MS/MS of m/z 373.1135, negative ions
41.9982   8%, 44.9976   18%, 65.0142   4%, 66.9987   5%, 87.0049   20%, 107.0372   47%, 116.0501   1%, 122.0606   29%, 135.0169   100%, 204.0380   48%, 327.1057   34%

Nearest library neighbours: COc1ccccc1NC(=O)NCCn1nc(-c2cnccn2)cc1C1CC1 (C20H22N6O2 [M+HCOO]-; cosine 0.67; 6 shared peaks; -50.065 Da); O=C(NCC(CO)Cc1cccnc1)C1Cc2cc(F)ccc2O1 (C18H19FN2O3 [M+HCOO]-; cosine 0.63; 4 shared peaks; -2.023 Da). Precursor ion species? [M+HCOO]-. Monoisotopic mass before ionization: 328.1147. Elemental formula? C14H15F3N4O2. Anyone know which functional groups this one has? methoxy, urea, benzene ring, pyrazole, trifluoromethyl. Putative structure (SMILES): COc1cccc(NC(=O)NCCn2ccc(C(F)(F)F)n2)c1. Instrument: Orbitrap ID-X, MSn scans merged into one pseudo-MS2. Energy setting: merged NCE 15/20/40/60.
